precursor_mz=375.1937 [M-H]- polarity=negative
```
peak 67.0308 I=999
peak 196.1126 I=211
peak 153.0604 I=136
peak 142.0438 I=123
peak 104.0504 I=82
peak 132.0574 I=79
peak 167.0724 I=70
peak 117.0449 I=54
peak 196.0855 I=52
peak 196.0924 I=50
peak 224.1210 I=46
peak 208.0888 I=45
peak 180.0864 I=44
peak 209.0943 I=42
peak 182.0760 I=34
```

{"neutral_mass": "376.2012", "formula": "C21H24N6O", "fragments": "208.0888 C13H10N3-, 196.0855 C12H10N3-, 132.0574 C7H6N3-, 67.0308 C3H3N2-", "smiles": "c1(C)c(CCC(=O)NC(C)Cn2cccn2)c(C)nc2c3ccccc3nn12", "instrument": "Bruker timsTOF Pro 2", "collision_energy": "60 eV", "ccs": "188.9"}
